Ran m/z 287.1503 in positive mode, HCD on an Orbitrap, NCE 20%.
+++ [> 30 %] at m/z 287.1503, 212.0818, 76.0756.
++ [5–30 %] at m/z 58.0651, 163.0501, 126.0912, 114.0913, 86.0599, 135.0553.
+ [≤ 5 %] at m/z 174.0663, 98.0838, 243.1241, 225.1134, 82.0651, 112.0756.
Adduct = [M+H]+
Candidate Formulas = C15H18N4O2 (+0.2 ppm), C12H22ClF3N2 (+2.3 ppm), C14H22O6 (+4.8 ppm); 12 CHNOPSFCl formulas within 5 ppm
Formula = C15H18N4O2
Fragments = 212.0818 C12H10N3O+, 174.0663 C9H8N3O+, 135.0553 C7H7N2O+, 126.0912 C7H12NO+, 114.0913 C6H12NO+, 86.0599 C4H8NO+, 76.0756 C3H10NO+, 58.0651 C3H8N+
Rdbe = 9
Smiles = c1cc(C#N)c(C)nc1C(=O)N1CC2OCCN(C)C2C1
